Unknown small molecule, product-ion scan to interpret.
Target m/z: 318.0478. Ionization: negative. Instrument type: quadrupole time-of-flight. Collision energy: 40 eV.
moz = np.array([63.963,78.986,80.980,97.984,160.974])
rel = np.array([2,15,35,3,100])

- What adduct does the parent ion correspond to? [M-H]-
- Monoisotopic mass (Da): 319.0548
- Give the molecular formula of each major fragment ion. 160.974 C5H5O2S2-; 80.980 C4HS-; 78.986 CH3O2S-
- Which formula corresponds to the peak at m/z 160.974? C5H5O2S2-
- Elemental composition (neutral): C12H17NO5S2
- Give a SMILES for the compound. CCCC(CNC(=O)c1ccc(S(C)(=O)=O)s1)C(=O)O
